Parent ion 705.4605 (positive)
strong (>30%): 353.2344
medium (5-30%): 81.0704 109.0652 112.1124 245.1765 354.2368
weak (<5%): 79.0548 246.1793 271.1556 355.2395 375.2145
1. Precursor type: [2M+H]+
2. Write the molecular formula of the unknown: C21H28N4O
3. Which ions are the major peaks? 353.2344 C21H29N4O+, 271.1556 C15H19N4O+, 245.1765 C14H21N4+, 112.1124 C7H14N+, 109.0652 C7H9O+, 81.0704 C6H9+
4. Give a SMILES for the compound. c1cc(C#N)ncc1N(C)CCC1CCN(C(=O)C2CC2C2CC2)CC1
5. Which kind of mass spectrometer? Bruker timsTOF Pro 2
6. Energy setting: 20/40/60 eV combined
7. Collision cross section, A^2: 260.9
